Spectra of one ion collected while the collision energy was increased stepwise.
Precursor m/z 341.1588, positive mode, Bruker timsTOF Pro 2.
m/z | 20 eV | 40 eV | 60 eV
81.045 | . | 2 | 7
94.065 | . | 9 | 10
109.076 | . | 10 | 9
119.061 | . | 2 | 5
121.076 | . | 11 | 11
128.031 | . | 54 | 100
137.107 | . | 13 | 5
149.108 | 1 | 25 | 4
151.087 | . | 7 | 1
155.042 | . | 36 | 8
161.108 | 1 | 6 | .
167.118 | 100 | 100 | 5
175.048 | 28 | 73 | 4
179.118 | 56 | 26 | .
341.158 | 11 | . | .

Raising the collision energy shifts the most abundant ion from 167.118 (C9H15N2O+) to 128.031 (C6H4F2N+).
1. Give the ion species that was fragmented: [M+H]+
2. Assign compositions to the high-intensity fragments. 179.118 C10H15N2O+, 175.048 C7H6F3N2+, 167.118 C9H15N2O+, 155.042 C7H5F2N2+, 149.108 C9H13N2+, 137.107 C8H13N2+, 128.031 C6H4F2N+, 121.076 C7H9N2+
3. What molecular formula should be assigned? C16H19F3N4O
4. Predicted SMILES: C1COC(c2cnn(CC)c2)C1CNc1ncccc1C(F)(F)F
